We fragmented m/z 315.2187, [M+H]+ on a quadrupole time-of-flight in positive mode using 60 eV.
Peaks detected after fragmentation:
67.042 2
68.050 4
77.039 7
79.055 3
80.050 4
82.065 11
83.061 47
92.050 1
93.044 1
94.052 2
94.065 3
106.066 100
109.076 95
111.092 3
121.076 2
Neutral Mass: 314.2107
Formula: C18H26N4O
Rdbe: 8
Smiles: CC(=O)Nc1ccc(CNC(C)c2cnn(C(C)C)c2C)cc1
